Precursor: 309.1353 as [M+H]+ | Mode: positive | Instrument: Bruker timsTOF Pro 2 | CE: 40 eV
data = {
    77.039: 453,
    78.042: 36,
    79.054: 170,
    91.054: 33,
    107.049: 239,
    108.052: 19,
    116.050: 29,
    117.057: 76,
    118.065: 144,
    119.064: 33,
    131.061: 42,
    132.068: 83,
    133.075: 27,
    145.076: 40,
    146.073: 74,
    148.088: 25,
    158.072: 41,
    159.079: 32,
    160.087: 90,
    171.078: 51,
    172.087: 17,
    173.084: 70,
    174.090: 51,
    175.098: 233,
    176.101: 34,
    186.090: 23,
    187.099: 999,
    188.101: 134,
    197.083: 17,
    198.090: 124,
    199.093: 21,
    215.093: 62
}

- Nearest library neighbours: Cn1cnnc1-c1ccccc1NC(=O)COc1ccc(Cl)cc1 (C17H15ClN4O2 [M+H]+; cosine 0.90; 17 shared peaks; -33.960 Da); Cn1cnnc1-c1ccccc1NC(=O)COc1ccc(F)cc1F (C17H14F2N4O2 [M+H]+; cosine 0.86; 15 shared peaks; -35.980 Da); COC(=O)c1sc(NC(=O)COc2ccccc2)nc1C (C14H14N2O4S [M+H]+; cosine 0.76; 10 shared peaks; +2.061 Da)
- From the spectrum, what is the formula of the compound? C17H16N4O2
- Identify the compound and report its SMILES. Cn1cnnc1-c1ccccc1NC(=O)COc1ccccc1
